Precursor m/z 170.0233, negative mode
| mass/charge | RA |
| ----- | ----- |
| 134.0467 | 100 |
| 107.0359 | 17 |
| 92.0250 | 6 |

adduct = [M+Cl]-
candidate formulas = C5H5N5 (-4.4 ppm)
formula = C5H5N5
fragments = 134.0467 C5H4N5-
neutral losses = ClH (hydrogen chloride) to 134.0467
class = Imidazopyrimidines / Purines and purine derivatives
np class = Alkaloids > Pseudoalkaloids
smiles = Nc1ncnc2nc[nH]c12
name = adenine
reported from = Homo sapiens, Escherichia coli, Caenorhabditis elegans and 4 more
instrument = Orbitrap ID-X
collision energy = NCE 15/20/60 merged
